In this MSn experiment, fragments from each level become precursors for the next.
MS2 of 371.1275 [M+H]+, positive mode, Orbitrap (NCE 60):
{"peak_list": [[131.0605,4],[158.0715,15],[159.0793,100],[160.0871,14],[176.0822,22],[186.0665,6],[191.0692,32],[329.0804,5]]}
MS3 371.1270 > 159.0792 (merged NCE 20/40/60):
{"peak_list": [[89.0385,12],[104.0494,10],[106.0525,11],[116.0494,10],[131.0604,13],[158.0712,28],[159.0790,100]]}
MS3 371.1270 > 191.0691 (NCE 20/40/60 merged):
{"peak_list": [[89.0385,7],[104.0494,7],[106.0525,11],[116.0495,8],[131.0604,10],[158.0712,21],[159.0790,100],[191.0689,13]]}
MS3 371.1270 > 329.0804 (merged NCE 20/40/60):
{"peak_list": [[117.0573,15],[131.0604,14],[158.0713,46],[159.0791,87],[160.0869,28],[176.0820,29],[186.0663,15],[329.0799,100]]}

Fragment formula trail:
C19H20ClN4O2+ -(C10H11ClNO2)-> C9H9N3+
C19H20ClN4O2+ -(C3H6)-> C16H14ClN4O2+
Question: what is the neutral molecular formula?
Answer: C19H19ClN4O2
Question: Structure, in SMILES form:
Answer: CCCOc1ccc(NC(=O)c2cncc(-c3cnn(C)c3)c2)cc1Cl
